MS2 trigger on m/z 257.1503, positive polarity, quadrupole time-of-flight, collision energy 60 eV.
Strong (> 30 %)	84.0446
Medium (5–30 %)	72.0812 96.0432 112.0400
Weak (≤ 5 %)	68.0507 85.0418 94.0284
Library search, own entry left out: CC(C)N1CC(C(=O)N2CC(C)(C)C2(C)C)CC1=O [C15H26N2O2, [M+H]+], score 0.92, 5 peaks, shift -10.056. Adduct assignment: [M+H]+. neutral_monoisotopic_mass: 256.1423. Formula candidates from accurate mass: C9H21FN2O5 (-1.7 ppm), C12H20N2O4 (+2.8 ppm), C15H19F3 (-3.4 ppm), C7H21ClN6O2 (+6.1 ppm), C10H17FN6O (-6.9 ppm); 11 CHNOPSFCl formulas within 10 ppm. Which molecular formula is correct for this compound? C12H20N2O4. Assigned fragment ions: 112.0400 C5H6NO2+; 84.0446 C4H6NO+; 72.0812 C4H10N+. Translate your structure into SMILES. CCOC(=O)CNC(=O)C1CC(=O)N(C(C)C)C1.
